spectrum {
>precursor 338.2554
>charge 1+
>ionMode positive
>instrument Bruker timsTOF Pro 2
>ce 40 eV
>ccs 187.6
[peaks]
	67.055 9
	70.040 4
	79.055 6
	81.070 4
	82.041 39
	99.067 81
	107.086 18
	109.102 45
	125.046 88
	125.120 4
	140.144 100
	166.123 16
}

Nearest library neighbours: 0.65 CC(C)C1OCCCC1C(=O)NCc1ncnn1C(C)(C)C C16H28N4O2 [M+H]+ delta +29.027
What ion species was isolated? [M+H]+
Candidate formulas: C17H31N5O2 (+1.0 ppm), C17H36FNO2S (+9.0 ppm), C12H29F2N9 (-9.7 ppm); 10 CHNOPSFCl formulas within 10 ppm
Formula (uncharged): C17H31N5O2
Fragment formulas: 140.144 C9H18N+; 125.046 C4H5N4O+; 109.102 C8H13+; 99.067 C3H7N4+; 82.041 C3H4N3+
Annotation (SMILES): CN(CC1(O)CCCCCC1)C(=O)NCc1ncnn1C(C)(C)C
